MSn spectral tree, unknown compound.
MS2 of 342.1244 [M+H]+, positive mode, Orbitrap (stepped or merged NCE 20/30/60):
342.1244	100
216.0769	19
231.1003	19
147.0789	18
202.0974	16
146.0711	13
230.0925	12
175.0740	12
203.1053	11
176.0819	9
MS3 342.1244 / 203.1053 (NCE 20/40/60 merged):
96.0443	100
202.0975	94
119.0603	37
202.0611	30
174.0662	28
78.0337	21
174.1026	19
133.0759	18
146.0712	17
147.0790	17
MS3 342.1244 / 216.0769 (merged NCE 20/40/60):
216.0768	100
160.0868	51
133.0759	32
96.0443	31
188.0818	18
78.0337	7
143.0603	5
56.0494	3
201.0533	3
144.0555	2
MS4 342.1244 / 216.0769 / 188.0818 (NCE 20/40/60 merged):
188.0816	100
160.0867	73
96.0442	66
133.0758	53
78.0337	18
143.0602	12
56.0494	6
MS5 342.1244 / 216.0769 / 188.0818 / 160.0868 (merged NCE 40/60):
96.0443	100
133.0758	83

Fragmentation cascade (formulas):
C18H17FN3O3+, minus C7H4FO2 gives C11H13N3O+
C18H17FN3O3+, minus C7H7FO gives C11H10N3O2+, minus CO gives C10H10N3O+, minus CO gives C9H10N3+
1. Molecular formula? C18H16FN3O3
2. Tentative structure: Cc1nc2ccccn2c(=O)c1NC(=O)C(C)Oc1ccccc1F
